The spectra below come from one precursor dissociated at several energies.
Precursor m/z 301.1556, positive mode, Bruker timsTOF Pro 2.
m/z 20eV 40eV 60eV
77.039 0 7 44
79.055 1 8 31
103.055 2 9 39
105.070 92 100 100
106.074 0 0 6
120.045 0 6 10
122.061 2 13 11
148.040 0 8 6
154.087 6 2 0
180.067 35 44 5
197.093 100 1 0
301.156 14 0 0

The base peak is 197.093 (C9H13N2O3+) when the collision energy is low and 105.070 (C8H9+) when it is high.
Ion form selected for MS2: [M+H]+. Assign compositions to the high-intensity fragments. 197.093 C9H13N2O3+, 180.067 C9H10NO3+, 122.061 C7H8NO+, 105.070 C8H9+, 103.055 C8H7+, 79.055 C6H7+, 77.039 C6H5+. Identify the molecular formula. C17H20N2O3. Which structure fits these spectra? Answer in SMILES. COC(=O)c1c(C)[nH]c(C(=O)NC(C)c2ccccc2)c1C.
